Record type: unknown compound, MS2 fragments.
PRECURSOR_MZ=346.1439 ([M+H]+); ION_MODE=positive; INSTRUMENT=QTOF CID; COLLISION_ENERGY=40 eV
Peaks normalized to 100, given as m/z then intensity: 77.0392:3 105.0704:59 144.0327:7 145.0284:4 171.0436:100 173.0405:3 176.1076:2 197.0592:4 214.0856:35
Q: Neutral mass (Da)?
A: 345.1356
Q: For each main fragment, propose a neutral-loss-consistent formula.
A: 214.0856 C8H13ClN5+; 197.0592 C8H10ClN4+; 171.0436 C6H8ClN4+; 145.0284 C4H6ClN4+; 105.0704 C8H9+
Q: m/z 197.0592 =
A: C8H10ClN4+
Q: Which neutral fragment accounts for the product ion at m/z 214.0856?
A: C9H8O
Q: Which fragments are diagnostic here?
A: 77.0392 = phenyl
Q: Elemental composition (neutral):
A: C17H20ClN5O
Q: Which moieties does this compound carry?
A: amide, benzene ring, piperazine, pyrimidine, aryl chloride
Q: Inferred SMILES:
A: c1nc(N)c(Cl)c(N2CCN(C(=O)Cc3ccccc3C)CC2)n1
Q: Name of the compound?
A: 1-[4-(6-amino-5-chloropyrimidin-4-yl)piperazin-1-yl]-2-(2-methylphenyl)ethan-1-one
